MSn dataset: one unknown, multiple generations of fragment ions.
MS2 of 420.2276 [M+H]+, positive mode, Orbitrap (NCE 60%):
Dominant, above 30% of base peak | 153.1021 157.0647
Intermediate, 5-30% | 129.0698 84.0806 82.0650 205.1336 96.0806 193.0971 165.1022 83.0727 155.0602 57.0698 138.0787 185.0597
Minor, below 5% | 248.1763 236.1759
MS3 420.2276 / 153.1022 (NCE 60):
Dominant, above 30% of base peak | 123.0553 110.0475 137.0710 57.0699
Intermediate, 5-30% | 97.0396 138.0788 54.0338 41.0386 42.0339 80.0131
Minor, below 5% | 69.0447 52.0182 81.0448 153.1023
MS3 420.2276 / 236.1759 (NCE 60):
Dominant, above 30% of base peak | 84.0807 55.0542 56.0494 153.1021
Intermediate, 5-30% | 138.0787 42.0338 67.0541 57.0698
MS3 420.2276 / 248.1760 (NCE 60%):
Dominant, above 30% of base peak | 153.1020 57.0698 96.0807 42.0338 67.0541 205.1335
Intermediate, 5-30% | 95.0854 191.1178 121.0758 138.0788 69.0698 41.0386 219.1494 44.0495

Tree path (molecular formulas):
C25H30N3O3+, minus C17H17NO2 gives C8H13N2O+
C25H30N3O3+, minus C12H8O2 gives C13H22N3O+
C25H30N3O3+, minus C11H8O2 gives C14H22N3O+
Question: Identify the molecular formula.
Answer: C25H29N3O3
Question: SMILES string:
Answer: CC(C)(C)c1ccc(=O)n(C2CCN(C(=O)COc3ccc4ccccc4c3)CC2)n1
